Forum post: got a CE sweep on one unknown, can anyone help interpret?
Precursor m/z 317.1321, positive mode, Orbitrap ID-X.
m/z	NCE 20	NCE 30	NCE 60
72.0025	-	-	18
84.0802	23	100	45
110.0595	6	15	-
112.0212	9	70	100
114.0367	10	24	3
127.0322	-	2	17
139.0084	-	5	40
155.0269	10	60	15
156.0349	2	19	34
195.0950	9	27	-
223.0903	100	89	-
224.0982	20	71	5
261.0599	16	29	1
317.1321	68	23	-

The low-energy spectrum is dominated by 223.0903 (C11H15N2OS+), the high-energy spectrum by 112.0212 (C5H6NS+).
What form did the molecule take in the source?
[M+H]+
Formula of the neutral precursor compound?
C17H20N2O2S
Enter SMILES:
Cc1nc(COc2ccccc2)sc1C(=O)NC1CCCC1
